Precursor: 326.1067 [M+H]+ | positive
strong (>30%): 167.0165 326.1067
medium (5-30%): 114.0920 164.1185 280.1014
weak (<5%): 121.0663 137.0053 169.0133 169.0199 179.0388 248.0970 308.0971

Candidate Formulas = C10H14F3N5O4 (-1.1 ppm), C8H17ClFN9S (-1.8 ppm), C15H19NO5S (+3.2 ppm), C11H19NO10 (-4.5 ppm), C10H19F4NO4S (+7.2 ppm); 55 CHNOPSFCl formulas within 10 ppm
Formula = C15H19NO5S
Precursor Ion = C15H20NO5S+
Smiles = O=C(NC(C(=O)O)C1CCCOC1)c1cc2c(s1)CCOC2
Instrument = Bruker timsTOF Pro 2
Collision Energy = 20 eV
Ccs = 174.2
